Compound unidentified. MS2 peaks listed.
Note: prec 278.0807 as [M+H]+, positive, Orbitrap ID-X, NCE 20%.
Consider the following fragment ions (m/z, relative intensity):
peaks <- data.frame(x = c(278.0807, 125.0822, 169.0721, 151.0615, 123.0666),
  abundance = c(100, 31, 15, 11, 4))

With [M+H]+ as the ion type, we get M = 278.0807 - 1.0073 = 277.0734.
Within 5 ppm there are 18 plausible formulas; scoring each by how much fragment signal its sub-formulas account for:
C7H9F2N7O3 -0.3 ppm, 100%
C12H12ClN5O +1.4 ppm, 100%
C11H12N5O2P +2.0 ppm, 100%
Equal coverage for C12H12ClN5O and C7H9F2N7O3 in the MS/MS; the formula we report is C12H12ClN5O (+1.4 ppm, RDBE 9).
With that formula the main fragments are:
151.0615 C6H7N4O+, loss of C6H6ClN
125.0822 C5H9N4+, loss of C7H4ClNO
123.0666 C5H7N4+, loss of C7H6ClNO
Substructures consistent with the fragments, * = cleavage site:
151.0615 *C(=O)N1CCn2cnnc2C1
125.0822 *N1CCn2cnnc2C1
123.0666 *N1CCn2cnnc2C1
The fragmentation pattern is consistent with c1(Cl)ccccc1NC(=O)N1CCn2cnnc2C1, formula C12H12ClN5O.
